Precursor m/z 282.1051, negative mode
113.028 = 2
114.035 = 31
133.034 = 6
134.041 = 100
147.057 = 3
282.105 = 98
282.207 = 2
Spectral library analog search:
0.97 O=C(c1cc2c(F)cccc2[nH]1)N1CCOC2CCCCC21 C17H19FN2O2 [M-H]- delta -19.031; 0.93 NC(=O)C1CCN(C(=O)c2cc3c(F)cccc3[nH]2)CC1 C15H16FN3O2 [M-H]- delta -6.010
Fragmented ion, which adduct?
[M-H]-
Candidate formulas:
C8H16ClF2N7 (0.0 ppm), C10H22ClN3O2S (+0.9 ppm), C16H14FN3O (+1.0 ppm), C12H23Cl2NO2 (+6.3 ppm); 22 CHNOPSFCl formulas within 10 ppm
Determine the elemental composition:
C16H14FN3O
State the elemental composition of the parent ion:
C16H13FN3O-
Functional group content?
amide; benzene ring; pyridine; indole; aryl fluoride
So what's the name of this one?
4-fluoro-N-[1-(pyridin-2-yl)ethyl]-1H-indole-2-carboxamide
Connectivity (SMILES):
C(C)(NC(=O)c1cc2c(F)cccc2[nH]1)c1ccccn1
Instrument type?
Bruker timsTOF Pro 2
Collision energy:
stepped 20/40/60 eV
Collision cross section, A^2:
170.2
